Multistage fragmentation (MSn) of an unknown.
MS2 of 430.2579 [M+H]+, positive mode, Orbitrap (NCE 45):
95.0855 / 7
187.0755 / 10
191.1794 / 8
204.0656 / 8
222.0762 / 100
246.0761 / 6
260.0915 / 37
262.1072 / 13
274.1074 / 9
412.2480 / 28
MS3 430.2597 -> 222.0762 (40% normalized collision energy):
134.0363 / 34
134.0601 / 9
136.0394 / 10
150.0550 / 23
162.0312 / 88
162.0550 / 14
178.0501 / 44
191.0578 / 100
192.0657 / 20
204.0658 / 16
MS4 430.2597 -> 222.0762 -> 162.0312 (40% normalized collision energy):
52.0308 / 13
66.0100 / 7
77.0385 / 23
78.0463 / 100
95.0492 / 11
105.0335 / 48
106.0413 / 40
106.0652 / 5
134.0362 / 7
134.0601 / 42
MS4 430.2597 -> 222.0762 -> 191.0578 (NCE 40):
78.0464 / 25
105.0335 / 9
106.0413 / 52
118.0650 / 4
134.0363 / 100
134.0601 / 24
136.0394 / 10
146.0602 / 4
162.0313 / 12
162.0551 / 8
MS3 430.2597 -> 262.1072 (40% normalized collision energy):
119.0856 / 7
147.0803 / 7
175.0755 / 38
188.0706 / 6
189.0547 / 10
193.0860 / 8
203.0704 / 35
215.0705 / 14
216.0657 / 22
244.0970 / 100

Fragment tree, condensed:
C25H36NO5+ -(C14H24O)-> C11H12NO4+ -(C2H6NO)-> C9H6O3+
C25H36NO5+ -(C14H24O)-> C11H12NO4+ -(CH3O)-> C10H9NO3+
C25H36NO5+ -(C11H20O)-> C14H16NO4+
What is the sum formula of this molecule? C25H35NO5
Structure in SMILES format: CC1CCC2C(C)(C)C(O)CCC2(C)C12Cc1c(O)cc3c(c1O2)CN(CCO)C3=O
What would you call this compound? Stachybotramide
In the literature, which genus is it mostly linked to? Stachybotrys
